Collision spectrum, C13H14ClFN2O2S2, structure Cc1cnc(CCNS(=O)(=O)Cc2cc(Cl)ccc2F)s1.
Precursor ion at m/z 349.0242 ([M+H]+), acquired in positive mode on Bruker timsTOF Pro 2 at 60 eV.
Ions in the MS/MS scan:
strong (>30%): 143.0066 [C7H5ClF+]
medium (5-30%): 107.0300 [C7H4F+] 108.0376 [C7H5F+]
weak (<5%): 114.0381 116.9910
Ion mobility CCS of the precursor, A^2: 174.0
